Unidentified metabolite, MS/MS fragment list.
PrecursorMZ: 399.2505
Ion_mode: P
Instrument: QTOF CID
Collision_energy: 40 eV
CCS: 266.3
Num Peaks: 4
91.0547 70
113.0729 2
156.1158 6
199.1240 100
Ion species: [M+H]+
Assigned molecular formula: C21H30N6O2
Compound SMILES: CNC(=O)NC1CCN(CC(=O)NCc2c(C)nn(Cc3ccccc3)c2C)C1
